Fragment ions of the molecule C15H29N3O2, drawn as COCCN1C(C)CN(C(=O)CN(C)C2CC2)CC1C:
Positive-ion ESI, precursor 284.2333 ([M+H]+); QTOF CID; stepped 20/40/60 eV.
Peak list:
    84.081 Th / 30 = C5H10N+
    86.097 Th / 100 = C5H12N+
    112.076 Th / 5 = C6H10NO+
    141.103 Th / 3 = C7H13N2O+
    169.134 Th / 30 = C9H17N2O+
    211.144 Th / 8 = C11H19N2O2+
    284.234 Th / 56 = C15H30N3O2+
